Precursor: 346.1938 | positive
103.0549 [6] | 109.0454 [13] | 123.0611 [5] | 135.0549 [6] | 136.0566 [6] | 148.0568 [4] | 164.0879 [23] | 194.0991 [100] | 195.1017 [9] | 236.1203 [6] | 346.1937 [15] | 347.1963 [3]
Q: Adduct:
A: [M+H]+
Q: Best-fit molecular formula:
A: C19H24FN3O2
Q: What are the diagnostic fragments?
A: 109.0454 = fluorobenzyl
Q: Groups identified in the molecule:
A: tertiary amine, benzene ring, morpholine, aryl fluoride
Q: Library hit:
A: 4-[(5-cyclohexyl-1,2,4-oxadiazol-3-yl)methyl]-2-(2-fluorophenyl)morpholine
Q: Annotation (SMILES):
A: Fc1ccccc1C1CN(Cc2noc(C3CCCCC3)n2)CCO1
Q: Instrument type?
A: Bruker timsTOF Pro 2
Q: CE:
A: 20/40/60 eV combined
Q: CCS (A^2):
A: 188.7
